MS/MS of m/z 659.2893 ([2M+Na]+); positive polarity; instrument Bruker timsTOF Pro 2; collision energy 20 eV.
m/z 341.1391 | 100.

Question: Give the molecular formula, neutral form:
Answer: C16H19FN4O2
